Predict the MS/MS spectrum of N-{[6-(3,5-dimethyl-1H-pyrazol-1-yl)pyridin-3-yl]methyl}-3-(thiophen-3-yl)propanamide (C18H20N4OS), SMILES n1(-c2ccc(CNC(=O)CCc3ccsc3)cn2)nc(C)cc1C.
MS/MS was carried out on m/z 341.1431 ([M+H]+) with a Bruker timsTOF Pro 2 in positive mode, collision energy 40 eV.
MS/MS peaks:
big peaks (30-100%):
186.1033
mid-size peaks (5-30%):
143.0734 145.0766 159.0927 169.0767 201.1144
small peaks (0-5%):
174.1034
